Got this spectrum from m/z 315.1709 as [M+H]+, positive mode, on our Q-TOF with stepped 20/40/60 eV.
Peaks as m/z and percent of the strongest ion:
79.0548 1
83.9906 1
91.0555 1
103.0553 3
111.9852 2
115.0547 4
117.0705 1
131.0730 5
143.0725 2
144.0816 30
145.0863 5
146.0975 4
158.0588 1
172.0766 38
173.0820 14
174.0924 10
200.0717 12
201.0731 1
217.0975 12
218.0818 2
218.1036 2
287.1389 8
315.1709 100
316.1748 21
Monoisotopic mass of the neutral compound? 314.1630
What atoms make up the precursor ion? C18H23N2O3+
Interpreted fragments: 217.0975 C12H13N2O2+, 172.0766 C11H10NO+, 144.0816 C10H10N+
The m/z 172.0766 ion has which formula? C11H10NO+
Fragment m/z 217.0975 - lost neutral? C6H10O
So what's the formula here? C18H22N2O3
Rings/DBs: 9
Substructures: amide; alcohol; benzene ring; pyridine
Write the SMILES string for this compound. Cc1c(C(=O)NC(CO)C2CCC2)c2ccccc2n(C)c1=O
